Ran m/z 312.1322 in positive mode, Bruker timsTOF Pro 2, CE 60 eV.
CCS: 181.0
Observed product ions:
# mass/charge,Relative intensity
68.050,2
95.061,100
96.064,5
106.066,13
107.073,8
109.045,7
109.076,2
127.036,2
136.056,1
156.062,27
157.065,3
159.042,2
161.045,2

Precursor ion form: [M+H]+
Best-matching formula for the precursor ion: C15H17F3N3O+
Propose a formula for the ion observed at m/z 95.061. C5H7N2+
Which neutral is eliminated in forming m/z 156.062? C7H9FN2O
So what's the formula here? C15H16F3N3O
Degrees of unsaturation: 8
What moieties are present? amide, benzene ring, pyrazole, trifluoromethyl
Name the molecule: 3-(1-methyl-1H-pyrazol-4-yl)-N-[3-methyl-4-(trifluoromethyl)phenyl]propanamide
Resolved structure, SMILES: Cc1cc(NC(=O)CCc2cnn(C)c2)ccc1C(F)(F)F
